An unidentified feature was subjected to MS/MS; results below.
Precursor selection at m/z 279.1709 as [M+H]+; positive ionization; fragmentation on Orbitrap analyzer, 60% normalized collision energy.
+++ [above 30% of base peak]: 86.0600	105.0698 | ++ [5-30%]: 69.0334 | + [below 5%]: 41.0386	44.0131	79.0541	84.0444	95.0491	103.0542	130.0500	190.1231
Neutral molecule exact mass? 278.1630. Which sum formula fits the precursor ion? C15H23N2O3+. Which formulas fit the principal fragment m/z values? 190.1231 C12H16NO+; 105.0698 C8H9+; 86.0600 C4H8NO+; 79.0541 C6H7+; 69.0334 C4H5O+. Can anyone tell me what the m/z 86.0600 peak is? C4H8NO+. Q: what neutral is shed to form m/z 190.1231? C3H7NO2. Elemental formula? C15H22N2O3. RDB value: 6. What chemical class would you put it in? Carboxylic acids and derivatives / Amino acids, peptides, and analogues. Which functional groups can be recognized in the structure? amide, carbamate, benzene ring. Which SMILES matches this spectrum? CCOC(=O)NCCCC(=O)NCCc1ccccc1. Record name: santacruzamate A.
